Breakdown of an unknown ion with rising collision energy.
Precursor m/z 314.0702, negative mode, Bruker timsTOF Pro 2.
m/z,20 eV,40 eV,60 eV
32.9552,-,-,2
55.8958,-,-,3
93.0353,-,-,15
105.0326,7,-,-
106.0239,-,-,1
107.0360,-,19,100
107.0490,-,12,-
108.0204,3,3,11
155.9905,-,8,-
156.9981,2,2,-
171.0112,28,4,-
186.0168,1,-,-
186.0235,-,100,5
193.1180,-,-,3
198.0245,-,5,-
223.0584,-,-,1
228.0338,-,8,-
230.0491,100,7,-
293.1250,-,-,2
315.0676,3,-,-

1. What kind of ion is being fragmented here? [M-H]-
2. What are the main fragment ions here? 230.0491 C9H12NO4S-, 171.0112 C7H7O3S-, 108.0204 C6H4O2-, 107.0490 C7H7O-, 93.0353 C6H5O-
3. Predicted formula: C13H17NO6S
4. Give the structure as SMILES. COc1ccccc1S(=O)(=O)N1CCOC(CC(=O)O)C1
5. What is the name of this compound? 2-[4-(2-methoxybenzenesulfonyl)morpholin-2-yl]acetic acid
